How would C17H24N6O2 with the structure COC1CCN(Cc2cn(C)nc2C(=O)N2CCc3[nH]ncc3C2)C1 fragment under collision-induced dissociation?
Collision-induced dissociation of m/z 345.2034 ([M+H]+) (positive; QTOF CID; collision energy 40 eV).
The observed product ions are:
x = np.array([109.041, 109.077, 123.056, 201.078, 215.093, 244.120])
i = np.array([0.03, 0.02, 1.00, 0.16, 0.11, 0.18])
label = ["C5H5N2O+", "C6H9N2+", "C6H7N2O+", "C10H9N4O+", "C11H11N4O+", "C12H14N5O+"]
CCS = 187.2
